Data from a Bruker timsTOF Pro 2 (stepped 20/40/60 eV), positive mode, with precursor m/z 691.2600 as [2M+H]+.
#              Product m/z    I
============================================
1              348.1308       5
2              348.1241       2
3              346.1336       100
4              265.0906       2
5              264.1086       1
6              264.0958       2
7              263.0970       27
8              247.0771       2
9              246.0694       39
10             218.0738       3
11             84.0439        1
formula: C16H19N5O2S
fragments: 263.0970 C12H15N4OS+
smiles: C1(NC(=O)CSc2nncn2-c2ccccc2CC)CNC(=O)C1
